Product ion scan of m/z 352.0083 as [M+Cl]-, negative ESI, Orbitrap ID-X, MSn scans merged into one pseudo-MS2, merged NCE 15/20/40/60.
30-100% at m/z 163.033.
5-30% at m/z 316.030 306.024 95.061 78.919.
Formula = C15H12ClN3OS
Smiles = Cc1cccc2sc(NC(=O)Nc3ccc(Cl)cc3)nc12
